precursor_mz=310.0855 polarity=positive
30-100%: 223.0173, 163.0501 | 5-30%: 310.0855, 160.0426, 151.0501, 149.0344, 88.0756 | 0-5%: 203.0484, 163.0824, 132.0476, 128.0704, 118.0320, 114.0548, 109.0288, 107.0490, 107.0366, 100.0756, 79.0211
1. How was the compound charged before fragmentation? [M+H]+
2. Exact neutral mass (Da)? 309.0783
3. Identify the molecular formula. C13H15N3O4S
4. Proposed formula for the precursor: C13H16N3O4S+
5. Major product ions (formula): 223.0173 C9H7N2O3S+, 160.0426 C6H10NO2S+, 149.0344 C7H5N2O2+
6. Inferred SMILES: c1cc(-c2nnc(SCC(=O)N3CCOCC3)o2)c(C)o1
7. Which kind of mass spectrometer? Orbitrap ID-X
8. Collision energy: NCE 20%
